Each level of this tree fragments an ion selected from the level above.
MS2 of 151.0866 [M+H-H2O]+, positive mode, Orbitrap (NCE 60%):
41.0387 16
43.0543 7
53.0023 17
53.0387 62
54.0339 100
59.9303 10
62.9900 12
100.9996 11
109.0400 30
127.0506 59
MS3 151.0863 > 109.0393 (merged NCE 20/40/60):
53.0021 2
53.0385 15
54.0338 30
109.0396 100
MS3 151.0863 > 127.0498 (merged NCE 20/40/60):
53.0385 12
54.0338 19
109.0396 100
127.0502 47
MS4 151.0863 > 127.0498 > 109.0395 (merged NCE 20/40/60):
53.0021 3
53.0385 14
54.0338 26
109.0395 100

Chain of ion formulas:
C8H11N2O+ -(C3H6)-> C5H5N2O+
Elemental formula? C8H12N2O2
Identify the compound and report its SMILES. Cc1cc(C(=O)O)nn1C(C)C
